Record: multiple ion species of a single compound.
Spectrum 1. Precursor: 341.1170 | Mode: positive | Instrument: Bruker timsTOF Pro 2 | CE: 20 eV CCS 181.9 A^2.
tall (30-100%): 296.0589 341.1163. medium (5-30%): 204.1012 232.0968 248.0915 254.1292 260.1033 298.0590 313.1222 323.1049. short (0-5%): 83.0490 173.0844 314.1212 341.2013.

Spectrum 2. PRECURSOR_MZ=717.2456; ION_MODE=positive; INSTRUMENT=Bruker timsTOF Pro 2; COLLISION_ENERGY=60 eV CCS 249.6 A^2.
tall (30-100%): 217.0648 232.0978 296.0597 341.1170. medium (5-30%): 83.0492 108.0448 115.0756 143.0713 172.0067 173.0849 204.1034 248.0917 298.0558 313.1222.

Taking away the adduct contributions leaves 358.1203 from 341.1170 as [M+H-H2O]+, 358.1192 from 717.2456 as [2M+H]+.
{"formula": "C15H22N2O6S", "fragments": "from the [M+H-H2O]+ precursor, 323.1049 C15H19N2O4S+, 313.1222 C14H21N2O4S+, 296.0589 C13H14NO5S+, 248.0915 C13H14NO4+, 232.0968 C13H14NO3+", "smiles": "CN(C)S(=O)(=O)c1ccc(O)c(NC(=O)CC(C)(C)CC(=O)O)c1"}
